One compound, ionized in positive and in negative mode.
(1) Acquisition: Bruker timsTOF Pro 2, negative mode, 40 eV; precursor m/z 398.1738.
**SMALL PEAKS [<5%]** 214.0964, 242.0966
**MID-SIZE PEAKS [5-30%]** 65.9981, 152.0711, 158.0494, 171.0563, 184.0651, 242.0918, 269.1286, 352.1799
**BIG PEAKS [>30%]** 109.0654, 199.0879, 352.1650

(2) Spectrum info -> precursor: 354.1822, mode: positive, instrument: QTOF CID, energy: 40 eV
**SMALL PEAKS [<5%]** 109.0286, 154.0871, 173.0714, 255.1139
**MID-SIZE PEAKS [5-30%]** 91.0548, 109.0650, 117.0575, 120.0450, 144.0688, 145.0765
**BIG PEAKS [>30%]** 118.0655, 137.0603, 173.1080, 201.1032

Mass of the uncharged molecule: 353.1756 from 398.1738 as [M+HCOO]-; 353.1749 from 354.1822 as [M+H]+.
1. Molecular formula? C20H23N3O3
2. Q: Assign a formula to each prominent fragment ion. from the [M+H]+ precursor, 201.1032 C12H13N2O+; 173.1080 C11H13N2+; 145.0765 C9H9N2+; 137.0603 C8H9O2+; 118.0655 C8H8N+
3. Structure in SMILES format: CC(C)c1ccoc1C(=O)NC1CC(=O)N(C2CC2)C1c1cccnc1
